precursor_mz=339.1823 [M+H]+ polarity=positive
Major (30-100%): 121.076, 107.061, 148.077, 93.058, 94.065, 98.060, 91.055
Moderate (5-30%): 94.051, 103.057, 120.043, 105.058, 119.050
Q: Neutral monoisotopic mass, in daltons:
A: 338.1743
Q: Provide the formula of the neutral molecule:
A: C19H22N4O2
Q: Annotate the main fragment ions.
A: 148.077 C9H10NO+, 121.076 C7H9N2+, 107.061 C6H7N2+, 103.057 C8H7+, 98.060 C5H8NO+, 94.065 C6H8N+, 93.058 C6H7N+, 91.055 C7H7+
Q: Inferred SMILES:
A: O=C(C1NCCOc2ccccc21)N1CCN(c2ccncc2)CC1
Q: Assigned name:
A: 5-[4-(pyridin-4-yl)piperazine-1-carbonyl]-2,3,4,5-tetrahydro-1,4-benzoxazepine
Q: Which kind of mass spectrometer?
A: Bruker timsTOF Pro 2
Q: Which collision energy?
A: 60 eV
Q: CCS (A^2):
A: 276.4
